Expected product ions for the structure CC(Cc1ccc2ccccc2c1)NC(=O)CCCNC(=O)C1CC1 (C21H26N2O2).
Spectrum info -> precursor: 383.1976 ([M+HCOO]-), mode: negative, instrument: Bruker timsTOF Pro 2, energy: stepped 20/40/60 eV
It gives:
84.046(5) <C4H6NO->
141.071(31) <C11H9->
151.087(14) <C8H11N2O->
152.072(3) <C8H10NO2->
169.098(57) <C8H13N2O2->
337.192(100) <C21H25N2O2->
CCS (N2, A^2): 195.3
